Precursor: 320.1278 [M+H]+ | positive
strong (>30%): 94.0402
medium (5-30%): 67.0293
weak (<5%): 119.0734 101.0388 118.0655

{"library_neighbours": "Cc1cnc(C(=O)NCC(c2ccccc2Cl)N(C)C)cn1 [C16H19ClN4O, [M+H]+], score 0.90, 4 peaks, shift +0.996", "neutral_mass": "319.1200", "formula": "C15H18ClN5O", "fragments": "119.0734 C8H9N+, 94.0402 C4H4N3+", "groups": "amide; tertiary amine; benzene ring; aryl chloride", "smiles": "CN(C)C(CNC(=O)c1nccnc1N)c1ccccc1Cl", "instrument": "Bruker timsTOF Pro 2", "collision_energy": "60 eV", "ccs": "172.5"}
